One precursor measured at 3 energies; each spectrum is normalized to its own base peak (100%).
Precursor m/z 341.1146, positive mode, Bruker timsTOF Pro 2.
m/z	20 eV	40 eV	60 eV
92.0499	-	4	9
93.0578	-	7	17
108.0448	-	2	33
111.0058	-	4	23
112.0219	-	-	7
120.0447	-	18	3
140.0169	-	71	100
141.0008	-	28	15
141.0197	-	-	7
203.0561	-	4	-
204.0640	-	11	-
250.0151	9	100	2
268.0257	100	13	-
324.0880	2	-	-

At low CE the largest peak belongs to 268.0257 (C9H9F3NO3S+); by high CE, 140.0169 (C6H6NOS+) is largest.
Q: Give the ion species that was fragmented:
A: [M+NH4]+
Q: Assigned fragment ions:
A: 268.0257 C9H9F3NO3S+; 250.0151 C9H7F3NO2S+; 204.0640 C9H9F3NO+; 141.0008 C6H5O2S+; 140.0169 C6H6NOS+; 120.0447 C7H6NO+; 111.0058 C3H2F3O+; 93.0578 C6H7N+
Q: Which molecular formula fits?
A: C13H16F3NO3S
Q: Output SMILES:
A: CC(C)(C)S(=O)(=O)c1ccc(NC(=O)CC(F)(F)F)cc1
Q: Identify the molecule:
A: 3,3,3-trifluoro-N-[4-(2-methylpropane-2-sulfonyl)phenyl]propanamide
